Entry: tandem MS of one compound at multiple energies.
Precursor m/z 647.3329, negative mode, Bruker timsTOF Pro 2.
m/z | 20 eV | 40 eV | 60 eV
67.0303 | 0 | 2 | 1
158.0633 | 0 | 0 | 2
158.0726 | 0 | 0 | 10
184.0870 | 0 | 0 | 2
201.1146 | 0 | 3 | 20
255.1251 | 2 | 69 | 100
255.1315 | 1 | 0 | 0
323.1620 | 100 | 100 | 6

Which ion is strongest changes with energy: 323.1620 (C17H19N6O-) at the low end, 255.1251 (C14H15N4O-) at the high end.
Which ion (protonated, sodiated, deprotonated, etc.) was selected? [2M-H]-. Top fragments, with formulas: 323.1620 C17H19N6O-, 255.1251 C14H15N4O-, 201.1146 C11H13N4-. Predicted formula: C17H20N6O. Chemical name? 1-[4-(1H-1,3-benzodiazol-2-yl)piperazin-1-yl]-3-(1H-pyrazol-1-yl)propan-1-one. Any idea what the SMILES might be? O=C(CCn1cccn1)N1CCN(c2nc3ccccc3[nH]2)CC1.
